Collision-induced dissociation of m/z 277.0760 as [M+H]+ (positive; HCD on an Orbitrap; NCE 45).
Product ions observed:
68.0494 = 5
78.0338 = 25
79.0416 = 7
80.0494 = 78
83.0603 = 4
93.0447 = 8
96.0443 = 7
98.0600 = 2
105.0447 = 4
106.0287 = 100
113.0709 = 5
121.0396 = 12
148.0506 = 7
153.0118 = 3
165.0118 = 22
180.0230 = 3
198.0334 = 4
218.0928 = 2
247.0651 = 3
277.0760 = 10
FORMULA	C12H12N4O2S
SMILES	O=C(Nc1nnc(C2CCOC2)s1)c1cccnc1
